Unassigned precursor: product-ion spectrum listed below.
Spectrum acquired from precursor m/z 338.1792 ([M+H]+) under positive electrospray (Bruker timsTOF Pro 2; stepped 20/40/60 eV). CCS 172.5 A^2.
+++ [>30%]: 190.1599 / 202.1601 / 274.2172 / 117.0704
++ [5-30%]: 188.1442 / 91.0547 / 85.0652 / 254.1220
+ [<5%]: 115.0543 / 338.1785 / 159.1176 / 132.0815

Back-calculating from [M+H]+, 338.1792 - 1.0073 yields a neutral mass of 337.1719 Da.
10 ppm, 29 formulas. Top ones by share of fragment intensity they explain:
C18H27NO3S +2.3 ppm, 100%
C12H28N5O2PS +5.3 ppm, 89%
C11H24FN7O2S +6.8 ppm, 91%
Most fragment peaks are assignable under C18H27NO3S, so it is kept (+2.3 ppm, RDBE 6).
The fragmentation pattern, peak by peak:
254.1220 C13H20NO2S+, loss of C5H8O
190.1599 C13H20N+, loss of C5H8O3S
188.1442 C13H18N+, loss of C5H10O3S
117.0704 C9H9+, loss of C9H19NO3S
115.0543 C9H7+, loss of C9H21NO3S
91.0547 C7H7+, loss of C11H21NO3S; benzyl/tropylium
85.0652 C5H9O+, loss of C13H19NO2S
The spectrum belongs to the C18H27NO3S compound CCC1CN(S(=O)(=O)C2CCOCC2)CCC1c1ccccc1.
